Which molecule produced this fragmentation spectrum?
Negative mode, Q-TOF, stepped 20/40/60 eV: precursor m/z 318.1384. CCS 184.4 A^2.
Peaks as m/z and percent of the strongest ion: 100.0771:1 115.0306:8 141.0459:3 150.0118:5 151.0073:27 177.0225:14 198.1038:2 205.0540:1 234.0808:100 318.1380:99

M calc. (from [M-H]-): 318.1384 + 1.0073 = 319.1457 Da
33 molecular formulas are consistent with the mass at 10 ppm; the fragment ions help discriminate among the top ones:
C17H22ClN3O +1.7 ppm, 100%
C16H22N3O2P +2.2 ppm, 100%
C15H21N5OS -3.1 ppm, 100%
C15H18FN5O2 +3.8 ppm, 100%
C18H17N5O +7.4 ppm, 100%
Product-ion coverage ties C17H22ClN3O with C18H17N5O; formula assigned as C17H22ClN3O (+1.7 ppm, RDBE 8).
Interpreting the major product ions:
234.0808 C12H13ClN3-, loss of C5H8O
177.0225 C9H6ClN2-, loss of C8H15NO
151.0073 C7H4ClN2-, loss of C10H17NO
150.0118 C8H5ClN-, loss of C9H16N2O
115.0306 C7H3N2-, loss of C10H18ClNO
Substructures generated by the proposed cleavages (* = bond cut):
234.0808 *N1CCC(Nc2ccc(C#N)c(Cl)c2)CC1
151.0073 *Nc1ccc(C#N)c(Cl)c1
115.0306 *Nc1ccc(C#N)c(*)c1
Structure: CC(C)CC(=O)N1CCC(Nc2ccc(C#N)c(Cl)c2)CC1 (C17H22ClN3O).
